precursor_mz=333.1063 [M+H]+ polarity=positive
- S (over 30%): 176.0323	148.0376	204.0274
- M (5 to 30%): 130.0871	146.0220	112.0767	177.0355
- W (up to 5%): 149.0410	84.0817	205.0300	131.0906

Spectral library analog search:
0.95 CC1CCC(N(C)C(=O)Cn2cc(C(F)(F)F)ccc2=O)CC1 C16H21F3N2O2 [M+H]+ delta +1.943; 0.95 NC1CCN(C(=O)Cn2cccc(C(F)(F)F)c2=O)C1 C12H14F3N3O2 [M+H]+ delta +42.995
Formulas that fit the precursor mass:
C14H15F3N2O4 (+1.9 ppm), C18H18FO3P (+3.8 ppm), C8H16F3N6O3P (+5.0 ppm), C17H20N2OS2 (-8.1 ppm); 79 CHNOPSFCl formulas within 10 ppm
What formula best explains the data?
C14H15F3N2O4
Assign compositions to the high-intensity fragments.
204.0274 C8H5F3NO2+; 176.0323 C7H5F3NO+; 148.0376 C6H5F3N+; 146.0220 C6H3F3N+; 130.0871 C6H12NO2+
Best-matching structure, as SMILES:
O=C(O)C1CCN(C(=O)Cn2cccc(C(F)(F)F)c2=O)CC1
MS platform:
Bruker timsTOF Pro 2
CE:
40 eV
Collision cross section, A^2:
168.8
